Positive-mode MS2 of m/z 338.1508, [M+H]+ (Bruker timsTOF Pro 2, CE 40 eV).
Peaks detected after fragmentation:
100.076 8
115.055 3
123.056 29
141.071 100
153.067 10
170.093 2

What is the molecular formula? C19H19N3O3. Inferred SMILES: O=C(Cc1cccc2ccccc12)NC1(c2ncon2)CCOCC1.
